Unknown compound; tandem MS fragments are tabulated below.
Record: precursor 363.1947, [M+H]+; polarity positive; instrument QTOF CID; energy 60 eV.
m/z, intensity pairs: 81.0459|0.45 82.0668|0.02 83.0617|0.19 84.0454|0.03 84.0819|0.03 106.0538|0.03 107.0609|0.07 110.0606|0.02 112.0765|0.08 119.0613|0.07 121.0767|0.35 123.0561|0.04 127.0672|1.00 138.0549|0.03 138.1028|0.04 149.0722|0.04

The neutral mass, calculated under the [M+H]+ assumption, is 363.1947 - 1.0073 = 362.1874 Da.
Of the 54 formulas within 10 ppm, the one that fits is C17H23FN6O2 (+2.1 ppm, RDBE 9).
Annotated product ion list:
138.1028 C7H12N3+, loss of C10H12FN3O2
127.0672 C6H8FN2+, loss of C11H16N4O2
112.0765 C6H10NO+, loss of C11H14FN5O
83.0617 C4H7N2+, loss of C13H17FN4O2
Substructures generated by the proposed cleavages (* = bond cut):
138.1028 *C(c1nccn1C)N(*)CC
127.0672 *Cc1cnn(CCF)c1
112.0765 *C1CC(=O)N(CC)C1*
83.0617 *c1nccn1C
Solution: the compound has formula C17H23FN6O2 and SMILES C(C)N1C(=O)CC(C(=O)NCc2cnn(CCF)c2)C1c1nccn1C.
No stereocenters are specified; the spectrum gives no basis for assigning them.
